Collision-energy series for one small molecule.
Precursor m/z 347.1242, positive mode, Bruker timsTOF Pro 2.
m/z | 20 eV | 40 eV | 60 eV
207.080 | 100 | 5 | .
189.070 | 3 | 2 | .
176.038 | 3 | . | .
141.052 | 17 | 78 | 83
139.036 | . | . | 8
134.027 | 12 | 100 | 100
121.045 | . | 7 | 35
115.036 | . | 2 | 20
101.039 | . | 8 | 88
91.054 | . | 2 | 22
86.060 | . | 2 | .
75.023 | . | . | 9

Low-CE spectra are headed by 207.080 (C7H15N2O3S+); high-CE spectra are headed by 134.027 (C4H8NO2S+).
ADDUCT	[M+H]+
FRAGMENTS	207.080 C7H15N2O3S+; 141.052 C8H7F2+; 134.027 C4H8NO2S+; 121.045 C8H6F+; 115.036 C6H5F2+; 101.039 C8H5+; 91.054 C7H7+
FORMULA	C15H20F2N2O3S
SMILES	CC(c1ccc(F)c(F)c1)N(C)C(=O)CCN1CCCS1(=O)=O
